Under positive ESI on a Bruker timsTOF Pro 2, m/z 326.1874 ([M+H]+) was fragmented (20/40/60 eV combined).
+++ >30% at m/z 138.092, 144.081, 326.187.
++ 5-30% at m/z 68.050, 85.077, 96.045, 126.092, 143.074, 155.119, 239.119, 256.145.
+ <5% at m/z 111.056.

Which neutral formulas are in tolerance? C16H24FN3O3 (-0.1 ppm), C14H26F3N3S (+0.5 ppm), C19H23N3O2 (+3.4 ppm); 26 CHNOPSFCl formulas within 10 ppm
Neutral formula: C19H23N3O2
Main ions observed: 256.145 C15H18N3O+, 144.081 C10H10N+, 143.074 C10H9N+, 138.092 C8H12NO+, 126.092 C7H12NO+, 96.045 C5H6NO+, 85.077 C4H9N2+, 68.050 C4H6N+
What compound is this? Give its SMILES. CCCc1nc(C)c(CNC(=O)Cc2c[nH]c3c(C)cccc23)o1
